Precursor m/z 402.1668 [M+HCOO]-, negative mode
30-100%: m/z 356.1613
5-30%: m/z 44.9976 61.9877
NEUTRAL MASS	357.1689
FORMULA	C19H23N3O4
FRAGMENTS	356.1613 C19H22N3O4-; 44.9976 CHO2-
SMILES	COc1ccccc1-c1nn(C)cc1C(=O)NC1CCC(C(=O)O)CC1
NAME	4-[3-(2-methoxyphenyl)-1-methyl-1H-pyrazole-4-amido]cyclohexane-1-carboxylic acid
INSTRUMENT	Orbitrap ID-X
COLLISION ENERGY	NCE 15%
